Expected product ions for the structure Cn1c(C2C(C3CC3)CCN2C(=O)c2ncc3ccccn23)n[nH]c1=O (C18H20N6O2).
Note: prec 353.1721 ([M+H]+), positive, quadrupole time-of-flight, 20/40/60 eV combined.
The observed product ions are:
    Peak m/z  INTENSITY %   Annotation
      90.035           13
      92.050            5
     112.051            9     C4H6N3O+
     117.045           45      C7H5N2+
     119.061           16      C7H7N2+
     145.040          100     C8H5N2O+
     164.082            4    C8H10N3O+
     174.067            8     C9H8N3O+
     192.114           16   C10H14N3O+
     235.119           34  C11H15N4O2+
     254.129           16   C15H16N3O+
     353.173           41  C18H21N6O2+
Ion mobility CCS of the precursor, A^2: 183.5
